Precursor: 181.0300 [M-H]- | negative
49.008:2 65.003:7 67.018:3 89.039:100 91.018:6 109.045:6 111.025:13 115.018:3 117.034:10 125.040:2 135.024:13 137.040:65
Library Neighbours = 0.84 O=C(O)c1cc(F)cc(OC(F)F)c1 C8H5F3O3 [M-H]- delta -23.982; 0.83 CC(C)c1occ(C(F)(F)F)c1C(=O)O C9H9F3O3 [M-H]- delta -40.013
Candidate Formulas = C5H6N6S (-1.0 ppm), C4H8ClFN4O (+1.2 ppm), C6H12Cl2N2 (-2.6 ppm), C9H7FO3 (-3.5 ppm); 6 CHNOPSFCl formulas within 5 ppm
Formula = C9H7FO3
Fragments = 137.040 C8H6FO-; 135.024 C8H4FO-; 117.034 C8H5O-; 115.018 C8H3O-; 111.025 C6H4FO-; 109.045 C7H6F-; 91.018 C6H3O-; 89.039 C7H5-
Smiles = O=C(O)C1Cc2cccc(F)c2O1
Instrument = Orbitrap ID-X
Collision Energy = 60% (normalized)
